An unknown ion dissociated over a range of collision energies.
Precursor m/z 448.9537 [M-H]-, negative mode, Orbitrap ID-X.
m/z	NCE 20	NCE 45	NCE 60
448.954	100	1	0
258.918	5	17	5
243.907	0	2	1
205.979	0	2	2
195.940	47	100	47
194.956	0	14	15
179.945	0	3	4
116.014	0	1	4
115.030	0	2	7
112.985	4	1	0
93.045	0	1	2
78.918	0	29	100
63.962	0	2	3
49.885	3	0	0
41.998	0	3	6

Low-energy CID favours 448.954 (C14H9BrF3N4O3S-), whereas high-energy CID favours 78.918 (Br-).
Which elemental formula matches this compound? C14H10BrF3N4O3S. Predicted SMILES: N#Cc1cc(Br)cc(S(=O)(=O)NC(=O)Cc2ccn(CC(F)(F)F)n2)c1.
